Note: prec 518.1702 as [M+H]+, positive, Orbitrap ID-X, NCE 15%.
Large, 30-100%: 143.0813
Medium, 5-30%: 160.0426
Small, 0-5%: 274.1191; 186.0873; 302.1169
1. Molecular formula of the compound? C23H27N5O7S
2. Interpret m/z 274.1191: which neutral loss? C9H12N2O4S
3. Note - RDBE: 13
4. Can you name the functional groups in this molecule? carboxylic acid; amide; lactam; imide; urea; thioether; benzene ring
5. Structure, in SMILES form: CCN1CCN(C(=O)NC(C(=O)NC2C(=O)N3C2SC(C)(C)C3C(=O)O)c2ccccc2)C(=O)C1=O
6. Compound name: piperacillin
